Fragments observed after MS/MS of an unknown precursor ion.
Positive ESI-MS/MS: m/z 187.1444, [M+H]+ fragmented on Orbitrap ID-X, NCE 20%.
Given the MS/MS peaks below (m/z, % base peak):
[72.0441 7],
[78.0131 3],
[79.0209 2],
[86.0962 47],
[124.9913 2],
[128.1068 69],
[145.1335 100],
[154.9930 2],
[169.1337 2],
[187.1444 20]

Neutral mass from [M+H]+: 187.1444 - 1.0073 = 186.1371 Da.
Only C9H18N2O2 satisfies the 5 ppm criterion, deviating by +1.6 ppm (RDBE 2).
Interpretation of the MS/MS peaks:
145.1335 C7H17N2O+, loss of ketene (C2H2O)
128.1068 C7H14NO+, loss of C2H5NO
86.0962 C5H12N+, loss of C4H7NO2
72.0441 C3H6NO+, loss of C6H13NO
Record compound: N-(5-acetamidopentyl)acetamide [C9H18N2O2] CC(=O)NCCCCCNC(C)=O
